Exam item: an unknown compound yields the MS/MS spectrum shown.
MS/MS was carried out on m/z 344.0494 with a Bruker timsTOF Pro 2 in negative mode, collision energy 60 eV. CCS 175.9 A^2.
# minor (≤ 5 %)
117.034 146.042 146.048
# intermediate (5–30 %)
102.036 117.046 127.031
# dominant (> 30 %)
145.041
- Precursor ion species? [M-H]-
- Mass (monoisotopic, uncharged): 345.0561
- Which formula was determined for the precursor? C16H8F2N3O4-
- Determine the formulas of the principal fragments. 145.041 C8H5N2O-, 117.046 C7H5N2-
- Give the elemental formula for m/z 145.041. C8H5N2O-
- m/z 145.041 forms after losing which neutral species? C8H3F2NO3
- Which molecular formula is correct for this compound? C16H9F2N3O4
- Anyone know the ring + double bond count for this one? 13
- Groups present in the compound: amide, benzene ring
- Give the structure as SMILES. O=C(Nc1ccc2c(c1)OC(F)(F)O2)c1n[nH]c(=O)c2ccccc12
